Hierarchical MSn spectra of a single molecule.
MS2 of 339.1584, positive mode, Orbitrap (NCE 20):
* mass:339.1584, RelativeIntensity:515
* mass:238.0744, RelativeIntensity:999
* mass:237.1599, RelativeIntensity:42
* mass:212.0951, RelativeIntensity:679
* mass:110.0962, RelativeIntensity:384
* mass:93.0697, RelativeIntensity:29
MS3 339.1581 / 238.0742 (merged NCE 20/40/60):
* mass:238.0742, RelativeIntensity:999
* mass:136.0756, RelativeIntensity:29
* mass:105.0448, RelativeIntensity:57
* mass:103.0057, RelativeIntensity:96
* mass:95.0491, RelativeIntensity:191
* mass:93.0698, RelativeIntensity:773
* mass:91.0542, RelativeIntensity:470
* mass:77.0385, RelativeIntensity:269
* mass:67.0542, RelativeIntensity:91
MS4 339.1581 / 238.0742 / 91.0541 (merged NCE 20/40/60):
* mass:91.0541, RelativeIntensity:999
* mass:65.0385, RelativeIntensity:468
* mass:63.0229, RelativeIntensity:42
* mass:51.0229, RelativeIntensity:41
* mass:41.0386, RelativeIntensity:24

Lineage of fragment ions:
C16H24ClN4O2+, minus C5H11NO gives C11H13ClN3O+, minus C4H6ClN3O gives C7H7+
Q: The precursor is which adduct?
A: [M+H]+
Q: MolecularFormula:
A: C16H23ClN4O2
Q: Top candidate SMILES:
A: O=C(NC1CCOCC1)N1C2CCC1CC(n1cc(Cl)cn1)C2
Q: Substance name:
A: 3-(4-chloro-1H-pyrazol-1-yl)-N-(oxan-4-yl)-8-azabicyclo[3.2.1]octane-8-carboxamide
